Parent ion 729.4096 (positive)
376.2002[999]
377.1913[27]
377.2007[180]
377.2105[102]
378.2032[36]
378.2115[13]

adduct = [2M+Na]+
formula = C21H27N3O2
instrument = Bruker timsTOF Pro 2
collision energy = 60 eV
ccs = 288.6
